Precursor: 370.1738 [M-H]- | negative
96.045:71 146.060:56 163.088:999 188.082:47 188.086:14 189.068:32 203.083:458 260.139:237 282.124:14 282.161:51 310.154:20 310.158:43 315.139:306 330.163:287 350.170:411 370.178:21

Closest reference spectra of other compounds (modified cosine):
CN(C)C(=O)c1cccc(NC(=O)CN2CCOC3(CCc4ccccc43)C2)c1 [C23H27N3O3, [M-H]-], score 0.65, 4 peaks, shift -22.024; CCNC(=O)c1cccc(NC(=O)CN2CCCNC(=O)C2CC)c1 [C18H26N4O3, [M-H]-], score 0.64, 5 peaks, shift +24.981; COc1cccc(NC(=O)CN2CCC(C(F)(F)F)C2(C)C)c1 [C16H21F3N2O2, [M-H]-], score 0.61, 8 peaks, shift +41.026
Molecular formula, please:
C18H24F3N3O2
Interpreted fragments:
350.170 C18H22F2N3O2-; 330.163 C18H21FN3O2-; 315.139 C17H18FN3O2-; 282.161 C17H20N3O-; 203.083 C11H11N2O2-; 163.088 C9H11N2O-; 146.060 C9H8NO-; 96.045 C5H6NO-
SMILES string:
C(C(=O)Nc1cccc(C(=O)N(C)C)c1)N1CCC(C(F)(F)F)C1(C)C
Which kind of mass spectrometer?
Bruker timsTOF Pro 2
CE:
40 eV
CCS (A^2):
189.0
